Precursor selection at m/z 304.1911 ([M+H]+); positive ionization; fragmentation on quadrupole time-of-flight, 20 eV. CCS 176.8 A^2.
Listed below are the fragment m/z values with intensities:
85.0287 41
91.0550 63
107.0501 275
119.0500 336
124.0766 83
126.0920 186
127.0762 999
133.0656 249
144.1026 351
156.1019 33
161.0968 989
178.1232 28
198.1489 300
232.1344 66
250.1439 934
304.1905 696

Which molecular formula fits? C18H25NO3
Structure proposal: O=C(CCC1CCCO1)NCc1ccccc1OCC1CC1
Name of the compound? N-{[2-(cyclopropylmethoxy)phenyl]methyl}-3-(oxolan-2-yl)propanamide
